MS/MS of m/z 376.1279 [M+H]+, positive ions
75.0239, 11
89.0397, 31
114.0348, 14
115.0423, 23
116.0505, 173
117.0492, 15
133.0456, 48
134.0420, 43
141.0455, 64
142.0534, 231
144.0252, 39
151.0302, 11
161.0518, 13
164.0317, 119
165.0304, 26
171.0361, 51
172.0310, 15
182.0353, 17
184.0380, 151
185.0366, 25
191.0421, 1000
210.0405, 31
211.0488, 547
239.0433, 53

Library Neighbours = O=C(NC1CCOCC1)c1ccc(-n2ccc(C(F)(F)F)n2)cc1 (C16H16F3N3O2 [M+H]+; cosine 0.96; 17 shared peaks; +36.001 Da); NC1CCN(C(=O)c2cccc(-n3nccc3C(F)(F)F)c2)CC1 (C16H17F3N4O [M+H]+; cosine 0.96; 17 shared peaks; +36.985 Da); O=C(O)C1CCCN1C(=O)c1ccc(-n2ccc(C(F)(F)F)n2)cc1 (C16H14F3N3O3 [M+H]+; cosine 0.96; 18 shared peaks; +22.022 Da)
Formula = C19H16F3N3O2
Fragments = 239.0433 C11H6F3N2O+; 211.0488 C10H6F3N2+; 210.0405 C10H5F3N2+
Rdbe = 12
Smiles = C(=O)(Nc1cc(C)ccc1OC)c1cccc(-n2ccc(C(F)(F)F)n2)c1
Instrument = Bruker timsTOF Pro 2
Collision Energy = 60 eV
Ccs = 188.5
